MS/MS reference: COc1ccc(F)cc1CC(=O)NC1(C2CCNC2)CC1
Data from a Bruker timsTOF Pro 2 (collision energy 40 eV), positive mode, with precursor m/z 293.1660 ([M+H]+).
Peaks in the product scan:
79.0546:5[C6H7+] 81.0702:8[C6H9+] 82.0652:4[C5H8N+] 83.0292:4[C5H4F+] 91.0547:5[C7H7+] 96.0814:8[C6H10N+] 98.0972:76[C6H12N+] 108.0815:13 109.0456:60[C7H6F+] 110.0973:52[C7H12N+] 111.0610:15[C7H8F+] 139.0565:100[C8H8FO+]
